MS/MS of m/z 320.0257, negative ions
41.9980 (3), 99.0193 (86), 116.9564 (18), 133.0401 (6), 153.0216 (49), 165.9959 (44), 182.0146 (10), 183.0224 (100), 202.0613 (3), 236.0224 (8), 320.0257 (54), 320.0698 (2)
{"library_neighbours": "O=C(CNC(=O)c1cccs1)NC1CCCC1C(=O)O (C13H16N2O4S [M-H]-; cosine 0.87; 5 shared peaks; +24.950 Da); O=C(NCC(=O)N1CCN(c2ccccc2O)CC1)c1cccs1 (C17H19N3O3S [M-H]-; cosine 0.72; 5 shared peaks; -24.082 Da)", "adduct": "[M-H]-", "formula": "C14H12ClN3O2S", "fragments": "236.0224 C10H7ClN3O2-; 165.9959 C7H4NO2S-; 153.0216 C7H6ClN2-; 99.0193 C3H3N2O2-; 41.9980 CNO-", "rdbe": "10", "smiles": "N(=Cc1cccc(Cl)c1)NC(=O)CNC(=O)c1cccs1", "instrument": "Orbitrap ID-X", "collision_energy": "20% (normalized)"}
